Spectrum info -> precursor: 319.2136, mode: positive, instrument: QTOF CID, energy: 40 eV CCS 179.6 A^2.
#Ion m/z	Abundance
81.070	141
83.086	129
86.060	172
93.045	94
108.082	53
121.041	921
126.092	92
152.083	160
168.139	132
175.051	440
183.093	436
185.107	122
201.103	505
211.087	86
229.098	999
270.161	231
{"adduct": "[M+H]+", "formula": "C17H26N4O2", "smiles": "C1CCC(C(=O)NC(C)C)CC1Nc1ncccc1C(=O)NC"}
